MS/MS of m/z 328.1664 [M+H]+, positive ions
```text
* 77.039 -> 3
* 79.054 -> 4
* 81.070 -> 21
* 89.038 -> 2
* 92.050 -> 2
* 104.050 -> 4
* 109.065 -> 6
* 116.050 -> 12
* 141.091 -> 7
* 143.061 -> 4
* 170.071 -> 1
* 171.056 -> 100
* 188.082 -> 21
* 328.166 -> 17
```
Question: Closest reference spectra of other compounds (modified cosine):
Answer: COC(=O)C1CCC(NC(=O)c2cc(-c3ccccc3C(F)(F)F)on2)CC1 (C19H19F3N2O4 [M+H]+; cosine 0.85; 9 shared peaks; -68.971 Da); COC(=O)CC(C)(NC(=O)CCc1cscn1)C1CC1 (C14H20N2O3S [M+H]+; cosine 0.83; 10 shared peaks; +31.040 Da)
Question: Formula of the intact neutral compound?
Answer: C18H21N3O3
Question: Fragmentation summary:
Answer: 188.082 C10H10N3O+; 171.056 C10H7N2O+; 141.091 C8H13O2+; 109.065 C7H9O+; 81.070 C6H9+
Question: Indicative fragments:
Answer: 77.039 = phenyl
Question: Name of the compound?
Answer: methyl (1r,4r)-4-(1-phenyl-1H-imidazole-4-amido)cyclohexane-1-carboxylate
Question: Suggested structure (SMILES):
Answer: COC(=O)C1CCC(NC(=O)c2cn(-c3ccccc3)cn2)CC1
Question: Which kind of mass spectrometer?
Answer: Bruker timsTOF Pro 2
Question: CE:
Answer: 20/40/60 eV combined
Question: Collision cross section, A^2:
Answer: 190.8
